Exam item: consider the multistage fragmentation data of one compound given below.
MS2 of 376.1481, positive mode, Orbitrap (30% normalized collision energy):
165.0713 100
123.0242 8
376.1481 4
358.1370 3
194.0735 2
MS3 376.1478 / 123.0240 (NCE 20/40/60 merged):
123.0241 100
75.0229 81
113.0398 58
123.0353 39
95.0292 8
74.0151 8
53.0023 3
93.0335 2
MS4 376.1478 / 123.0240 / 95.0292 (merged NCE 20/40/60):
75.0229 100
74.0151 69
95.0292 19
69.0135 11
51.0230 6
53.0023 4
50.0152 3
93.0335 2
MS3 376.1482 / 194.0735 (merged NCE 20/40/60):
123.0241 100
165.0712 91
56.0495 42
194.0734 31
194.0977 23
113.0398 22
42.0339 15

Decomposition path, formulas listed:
C21H24ClFNO2+, minus C14H20ClNO gives C7H4FO+, minus CO gives C6H4F+
C21H24ClFNO2+, minus C10H11FO2 gives C11H13ClN+
Adduct	[M+H]+
Formula	C21H23ClFNO2
Name	haloperidol
Smiles	O=C(CCCN1CCC(O)(c2ccc(Cl)cc2)CC1)c1ccc(F)cc1
